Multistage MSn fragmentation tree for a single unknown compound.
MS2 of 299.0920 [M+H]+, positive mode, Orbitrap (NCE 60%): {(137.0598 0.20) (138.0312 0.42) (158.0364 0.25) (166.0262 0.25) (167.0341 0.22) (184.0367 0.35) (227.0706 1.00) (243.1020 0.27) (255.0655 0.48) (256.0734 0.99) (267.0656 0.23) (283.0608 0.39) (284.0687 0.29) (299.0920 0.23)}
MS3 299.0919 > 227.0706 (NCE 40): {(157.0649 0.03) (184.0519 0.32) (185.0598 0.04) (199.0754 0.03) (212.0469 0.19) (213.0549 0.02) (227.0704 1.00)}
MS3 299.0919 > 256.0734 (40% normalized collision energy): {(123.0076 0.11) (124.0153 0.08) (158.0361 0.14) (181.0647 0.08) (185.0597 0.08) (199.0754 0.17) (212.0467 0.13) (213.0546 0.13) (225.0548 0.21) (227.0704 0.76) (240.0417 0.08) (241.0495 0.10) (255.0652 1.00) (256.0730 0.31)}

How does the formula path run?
C17H15O5+ -(C3H4O2)-> C14H11O3+
C17H15O5+ -(C2H3O)-> C15H12O4+
Formula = C17H14O5
Class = Isoflavonoids
Smiles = COc1ccc(-c2coc3cc(OC)cc(O)c3c2=O)cc1
